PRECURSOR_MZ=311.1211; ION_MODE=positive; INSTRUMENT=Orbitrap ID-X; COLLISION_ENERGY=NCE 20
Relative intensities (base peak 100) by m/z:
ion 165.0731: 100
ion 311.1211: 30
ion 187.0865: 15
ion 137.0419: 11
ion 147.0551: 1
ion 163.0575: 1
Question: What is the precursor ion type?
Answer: [M+H]+
Question: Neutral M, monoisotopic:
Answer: 310.1140
Question: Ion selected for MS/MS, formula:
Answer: C18H19N2OS+
Question: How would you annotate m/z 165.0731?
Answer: C10H13S+
Question: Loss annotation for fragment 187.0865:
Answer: C7H8S
Question: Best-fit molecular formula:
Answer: C18H18N2OS
Question: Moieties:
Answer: thioether; benzene ring; pyrimidine
Question: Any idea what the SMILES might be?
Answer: c1ccc2c(=O)n(CCCSc3ccc(C)cc3)cnc2c1
Question: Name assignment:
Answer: 3-{3-[(4-methylphenyl)sulfanyl]propyl}-4(3H)-quinazolinone
